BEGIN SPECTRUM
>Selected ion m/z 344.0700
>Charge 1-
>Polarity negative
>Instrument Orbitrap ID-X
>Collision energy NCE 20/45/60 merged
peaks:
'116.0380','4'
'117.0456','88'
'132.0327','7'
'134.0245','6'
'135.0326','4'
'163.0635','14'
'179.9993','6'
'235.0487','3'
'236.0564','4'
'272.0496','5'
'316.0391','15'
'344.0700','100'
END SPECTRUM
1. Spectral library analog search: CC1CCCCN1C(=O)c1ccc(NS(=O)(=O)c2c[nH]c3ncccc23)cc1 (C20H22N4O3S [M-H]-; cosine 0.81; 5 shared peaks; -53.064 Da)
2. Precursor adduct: [M-H]-
3. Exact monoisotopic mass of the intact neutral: 345.0783
4. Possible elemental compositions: C11H16ClN7O2S (-0.6 ppm), C9H17F6N3S2 (+1.4 ppm), C14H17FNO6P (-1.4 ppm), C16H15N3O4S (-3.0 ppm), C14H9F2N7O2 (-3.8 ppm); 45 CHNOPSFCl formulas within 5 ppm
5. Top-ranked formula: C16H15N3O4S
6. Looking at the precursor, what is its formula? C16H14N3O4S-
7. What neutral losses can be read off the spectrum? C2H4 (ethylene) to 316.0391
8. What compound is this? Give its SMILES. CCOC(=O)c1ccc(NS(=O)(=O)c2c[nH]c3ncccc23)cc1
